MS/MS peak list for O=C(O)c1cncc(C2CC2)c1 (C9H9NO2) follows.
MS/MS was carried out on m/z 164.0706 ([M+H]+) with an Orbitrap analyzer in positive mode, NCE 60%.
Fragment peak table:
BEGIN PEAKS
(91.054, 1.00)
(118.065, 0.85)
(136.075, 0.85)
(65.038, 0.67)
(52.018, 0.38)
(117.057, 0.34)
(80.049, 0.32)
(92.049, 0.32)
(93.057, 0.31)
(95.049, 0.23)
(120.081, 0.16)
(77.038, 0.15)
END PEAKS
